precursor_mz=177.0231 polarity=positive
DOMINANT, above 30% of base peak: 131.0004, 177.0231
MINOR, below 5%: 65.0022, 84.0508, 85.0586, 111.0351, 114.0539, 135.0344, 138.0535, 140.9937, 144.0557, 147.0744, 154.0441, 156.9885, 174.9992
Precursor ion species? [M+H]+. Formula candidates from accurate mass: C8H10Cl2 (-0.8 ppm), C7H4N4S (+0.9 ppm), C6H6ClFN2O (+3.2 ppm), C5H6FN2O2P (+4.2 ppm). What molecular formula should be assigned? C6H6ClFN2O. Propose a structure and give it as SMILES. FCCOc1cnnc(Cl)c1. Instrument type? Orbitrap ID-X. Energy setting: NCE 20.
